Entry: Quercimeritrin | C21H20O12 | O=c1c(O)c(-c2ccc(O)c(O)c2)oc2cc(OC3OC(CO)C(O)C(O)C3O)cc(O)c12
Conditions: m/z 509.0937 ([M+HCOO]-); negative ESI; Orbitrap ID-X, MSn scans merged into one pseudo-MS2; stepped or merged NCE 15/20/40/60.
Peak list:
63.0239:3 65.0032:5 83.0138:4 93.0345:3 107.0138:13 108.0217:3 109.0296:4 121.0293:12 151.0034:51 164.0114:3 175.0032:6 178.9983:3 255.0296:3 300.0269:27 301.0349:100 463.0880:37
